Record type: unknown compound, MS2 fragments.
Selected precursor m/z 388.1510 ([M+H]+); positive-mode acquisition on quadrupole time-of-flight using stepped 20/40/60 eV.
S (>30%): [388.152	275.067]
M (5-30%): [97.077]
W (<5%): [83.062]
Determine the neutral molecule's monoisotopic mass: 387.1428
What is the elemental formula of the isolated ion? C17H24F2N3O3S+
What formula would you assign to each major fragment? 275.067 C11H13F2N2O2S+; 97.077 C5H9N2+
Write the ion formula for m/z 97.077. C5H9N2+
Which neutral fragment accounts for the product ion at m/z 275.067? C6H11NO
Suggest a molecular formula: C17H23F2N3O3S
RDBE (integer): 7
Which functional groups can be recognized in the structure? amide, tertiary amine, sulfonamide, benzene ring, piperidine, piperazine, aryl fluoride
SMILES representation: O=C(CN1CCN(S(=O)(=O)c2ccc(F)cc2F)CC1)N1CCCCC1
